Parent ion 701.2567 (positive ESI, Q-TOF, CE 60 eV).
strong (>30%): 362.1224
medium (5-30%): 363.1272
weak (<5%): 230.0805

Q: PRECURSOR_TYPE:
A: [2M+Na]+
Q: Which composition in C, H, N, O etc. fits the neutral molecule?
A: C17H17N5O3
Q: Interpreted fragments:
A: 362.1224 C17H17N5NaO3+
Q: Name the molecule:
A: 3-[(1,3-benzoxazol-2-yl)methyl]-4-(1-methyl-1H-pyrazole-4-carbonyl)piperazin-2-one
Q: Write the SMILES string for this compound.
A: Cn1cc(C(=O)N2CCNC(=O)C2Cc2nc3ccccc3o2)cn1
